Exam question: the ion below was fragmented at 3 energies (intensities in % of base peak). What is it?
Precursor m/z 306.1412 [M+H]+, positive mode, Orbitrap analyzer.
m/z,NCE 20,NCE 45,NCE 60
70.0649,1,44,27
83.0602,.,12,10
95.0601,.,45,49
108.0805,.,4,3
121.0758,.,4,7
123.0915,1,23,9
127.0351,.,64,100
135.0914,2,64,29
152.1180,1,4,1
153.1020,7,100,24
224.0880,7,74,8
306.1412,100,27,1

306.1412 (C16H18F2N3O+) dominates at low energy and 127.0351 (C7H5F2+) at high energy.
- Which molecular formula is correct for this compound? C16H17F2N3O
- Structure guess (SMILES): C1C(Cn2cc(C)cn2)CN1C(=O)Cc1ccc(F)cc1F
- Which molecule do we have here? 2-(2,4-difluorophenyl)-1-{3-[(4-methyl-1H-pyrazol-1-yl)methyl]azetidin-1-yl}ethan-1-one
